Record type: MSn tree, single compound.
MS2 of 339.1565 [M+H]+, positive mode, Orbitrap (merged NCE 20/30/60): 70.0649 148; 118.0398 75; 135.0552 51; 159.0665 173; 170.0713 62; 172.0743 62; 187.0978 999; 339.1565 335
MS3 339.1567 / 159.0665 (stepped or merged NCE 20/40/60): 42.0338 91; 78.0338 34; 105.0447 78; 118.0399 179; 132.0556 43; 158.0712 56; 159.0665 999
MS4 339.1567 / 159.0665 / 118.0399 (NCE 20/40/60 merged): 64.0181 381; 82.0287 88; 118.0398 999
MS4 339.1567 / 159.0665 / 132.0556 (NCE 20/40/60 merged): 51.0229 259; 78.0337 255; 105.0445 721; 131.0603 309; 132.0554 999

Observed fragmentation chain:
C17H19N6O2+, minus C9H12N2O2 gives C8H7N4+, minus C2H3N gives C6H4N3+
C17H19N6O2+, minus C9H12N2O2 gives C8H7N4+, minus CHN gives C7H6N3+
Formula: C17H18N6O2
Smiles: c1c(OC2CCN(c3ncnc4[nH]ccc34)C2)ccnc1C(=O)NC
